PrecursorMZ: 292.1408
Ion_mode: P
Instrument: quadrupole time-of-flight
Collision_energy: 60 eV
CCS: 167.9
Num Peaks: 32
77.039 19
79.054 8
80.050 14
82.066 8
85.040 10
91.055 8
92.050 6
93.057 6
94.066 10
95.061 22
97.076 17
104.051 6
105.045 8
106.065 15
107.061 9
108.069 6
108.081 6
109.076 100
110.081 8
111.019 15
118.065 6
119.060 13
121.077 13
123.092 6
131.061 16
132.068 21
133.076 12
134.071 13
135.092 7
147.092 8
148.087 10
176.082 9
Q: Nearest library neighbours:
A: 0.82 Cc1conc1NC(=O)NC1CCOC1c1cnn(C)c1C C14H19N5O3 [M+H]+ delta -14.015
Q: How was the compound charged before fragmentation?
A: [M+H]+
Q: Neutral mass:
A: 291.1331
Q: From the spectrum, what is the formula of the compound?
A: C13H17N5O3
Q: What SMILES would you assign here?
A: C1COC(c2cnn(C)c2C)C1NC(=O)Nc1ccon1
Q: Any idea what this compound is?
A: 3-[(2R,3S)-2-(1,5-dimethyl-1H-pyrazol-4-yl)oxolan-3-yl]-1-(1,2-oxazol-3-yl)urea
